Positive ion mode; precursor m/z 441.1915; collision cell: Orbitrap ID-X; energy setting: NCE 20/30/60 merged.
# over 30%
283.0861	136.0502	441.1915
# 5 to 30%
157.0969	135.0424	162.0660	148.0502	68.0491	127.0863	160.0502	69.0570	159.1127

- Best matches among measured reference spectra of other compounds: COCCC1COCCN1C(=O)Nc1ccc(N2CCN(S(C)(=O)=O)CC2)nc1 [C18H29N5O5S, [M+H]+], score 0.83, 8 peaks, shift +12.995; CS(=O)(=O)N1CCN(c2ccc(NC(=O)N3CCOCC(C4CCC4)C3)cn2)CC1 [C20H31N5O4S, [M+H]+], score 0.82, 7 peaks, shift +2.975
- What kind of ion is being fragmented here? [M+H]+
- Neutral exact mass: 440.1842
- What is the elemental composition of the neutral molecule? C18H28N6O5S
- Which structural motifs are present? lactam; methoxy; sulfonamide; urea; pyridine; piperazine
- Best-matching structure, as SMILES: COCCN1CCN(C(=O)Nc2ccc(N3CCN(S(C)(=O)=O)CC3)nc2)CC1=O
